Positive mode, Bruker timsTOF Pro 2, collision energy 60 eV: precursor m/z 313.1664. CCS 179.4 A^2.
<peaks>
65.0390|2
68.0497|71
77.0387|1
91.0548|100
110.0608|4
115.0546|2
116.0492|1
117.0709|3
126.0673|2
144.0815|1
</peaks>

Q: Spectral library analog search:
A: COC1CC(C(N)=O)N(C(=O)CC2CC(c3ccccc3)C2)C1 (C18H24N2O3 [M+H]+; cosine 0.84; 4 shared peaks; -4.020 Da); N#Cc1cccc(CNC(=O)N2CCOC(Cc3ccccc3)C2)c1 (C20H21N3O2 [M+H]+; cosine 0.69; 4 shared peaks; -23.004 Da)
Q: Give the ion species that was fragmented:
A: [M+H]+
Q: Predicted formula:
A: C17H20N4O2
Q: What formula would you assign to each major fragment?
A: 110.0608 C6H8NO+, 91.0548 C7H7+, 68.0497 C4H6N+
Q: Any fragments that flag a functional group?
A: 91.0548 = benzyl/tropylium
Q: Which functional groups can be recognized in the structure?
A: benzene ring
Q: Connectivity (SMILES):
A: c1cccc(C(CC)c2nnc(NCc3c(C)noc3C)o2)c1
Q: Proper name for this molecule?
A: N-[(3,5-dimethyl-1,2-oxazol-4-yl)methyl]-5-(1-phenylpropyl)-1,3,4-oxadiazol-2-amine
